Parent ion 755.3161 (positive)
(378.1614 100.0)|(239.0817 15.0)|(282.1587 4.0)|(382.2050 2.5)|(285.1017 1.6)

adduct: [2M+H]+
formula: C22H20FN3O2
fragments: 378.1614 C22H21FN3O2+, 239.0817 C14H11N2O2+
smiles: O=C(Nc1ccccc1)Nc1ccc(C(=O)NCCc2cccc(F)c2)cc1
name: N-[2-(3-fluorophenyl)ethyl]-4-[(phenylcarbamoyl)amino]benzamide
instrument: Bruker timsTOF Pro 2
collision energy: 40 eV
ccs: 276.7
